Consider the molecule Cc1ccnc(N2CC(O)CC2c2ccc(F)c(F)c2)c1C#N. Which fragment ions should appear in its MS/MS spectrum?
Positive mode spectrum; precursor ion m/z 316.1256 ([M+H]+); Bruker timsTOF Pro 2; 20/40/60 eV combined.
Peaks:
[316.126 / 0.475 C17H16F2N3O+; 298.116 / 0.792 C17H14F2N3+; 176.083 / 1.000 C9H10N3O+; 171.080 / 0.301; 170.072 / 0.228; 165.052 / 0.211 C10H7F2+; 164.044 / 0.226 C10H6F2+; 158.074 / 0.093; 148.088 / 0.346; 147.080 / 0.133 C10H11O+; 146.072 / 0.135; 145.048 / 0.154; 144.069 / 0.094; 143.061 / 0.080; 134.072 / 0.355; 133.065 / 0.093 C9H9O+; 127.036 / 0.051 C7H5F2+; 121.077 / 0.188; 117.046 / 0.183; 90.034 / 0.057 C6H4N+]
